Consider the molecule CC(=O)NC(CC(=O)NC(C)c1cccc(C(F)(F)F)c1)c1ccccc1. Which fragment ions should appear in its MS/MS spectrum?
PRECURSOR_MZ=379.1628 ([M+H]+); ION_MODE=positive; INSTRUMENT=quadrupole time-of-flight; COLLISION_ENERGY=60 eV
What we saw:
strong (>30%): 153.051 133.045 131.049 106.065 103.054
medium (5-30%): 173.057 105.070 79.054 77.039
weak (<5%): 188.069 127.035
